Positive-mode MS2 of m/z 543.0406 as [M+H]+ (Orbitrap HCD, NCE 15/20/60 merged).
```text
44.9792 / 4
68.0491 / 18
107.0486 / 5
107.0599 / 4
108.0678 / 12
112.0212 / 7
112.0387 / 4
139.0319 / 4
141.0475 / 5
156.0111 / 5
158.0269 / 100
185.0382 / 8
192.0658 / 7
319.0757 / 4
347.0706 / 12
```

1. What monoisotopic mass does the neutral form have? 542.0348
2. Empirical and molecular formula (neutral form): C18H18N6O8S3
3. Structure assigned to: Cefonicid
4. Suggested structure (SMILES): O=C(O)C1=C(CSc2nnnn2CS(=O)(=O)O)CSC2C(NC(=O)C(O)c3ccccc3)C(=O)N12
